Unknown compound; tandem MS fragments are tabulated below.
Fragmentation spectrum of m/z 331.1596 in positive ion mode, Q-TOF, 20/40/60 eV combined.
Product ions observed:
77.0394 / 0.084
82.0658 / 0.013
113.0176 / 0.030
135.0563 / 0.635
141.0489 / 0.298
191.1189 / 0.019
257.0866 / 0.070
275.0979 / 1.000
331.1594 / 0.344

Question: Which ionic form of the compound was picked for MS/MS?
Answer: [M+H]+
Question: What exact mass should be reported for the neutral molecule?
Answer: 330.1514
Question: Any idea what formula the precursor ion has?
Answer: C17H23N4OS+
Question: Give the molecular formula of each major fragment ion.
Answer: 275.0979 C13H15N4OS+, 257.0866 C13H13N4S+, 141.0489 C6H9N2S+, 135.0563 C7H7N2O+, 113.0176 C4H5N2S+
Question: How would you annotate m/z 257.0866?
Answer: C13H13N4S+
Question: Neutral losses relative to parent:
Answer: C4H8 (butene) to 275.0979
Question: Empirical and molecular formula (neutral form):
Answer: C17H22N4OS
Question: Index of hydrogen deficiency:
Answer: 9
Question: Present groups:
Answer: amide, pyrazole, thiazole
Question: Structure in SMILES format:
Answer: C1CC1c1csc(NC(=O)c2cc(C3CC3)n(C(C)(C)C)n2)n1
